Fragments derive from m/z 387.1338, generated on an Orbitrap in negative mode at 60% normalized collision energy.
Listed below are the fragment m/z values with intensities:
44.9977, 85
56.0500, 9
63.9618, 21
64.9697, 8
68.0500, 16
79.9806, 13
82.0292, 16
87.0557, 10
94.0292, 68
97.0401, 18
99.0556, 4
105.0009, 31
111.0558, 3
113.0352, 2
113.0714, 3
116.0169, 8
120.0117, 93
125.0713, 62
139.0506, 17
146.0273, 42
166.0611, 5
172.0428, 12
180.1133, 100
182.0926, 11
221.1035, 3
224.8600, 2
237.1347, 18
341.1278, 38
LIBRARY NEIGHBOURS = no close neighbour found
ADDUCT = [M+HCOO]-
FORMULA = C14H22N4O4S
PRECURSOR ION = C15H23N4O6S-
FRAGMENTS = 341.1278 C14H21N4O4S-, 180.1133 C9H14N3O-, 146.0273 C5H8NO2S-, 139.0506 C6H7N2O2-, 120.0117 C3H6NO2S-, 105.0009 C3H5O2S-, 97.0401 C4H5N2O-, 63.9618 O2S-
GROUPS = sulfonamide, piperidine, pyrimidine
SMILES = Cn1cc(N2CCC(NS(=O)(=O)C3CC3)CC2)c(=O)n(C)c1=O
